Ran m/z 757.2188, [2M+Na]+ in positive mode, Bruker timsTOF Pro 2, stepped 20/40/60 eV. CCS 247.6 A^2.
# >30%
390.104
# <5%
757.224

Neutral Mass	367.1144
Formula	C17H16F3N3O3
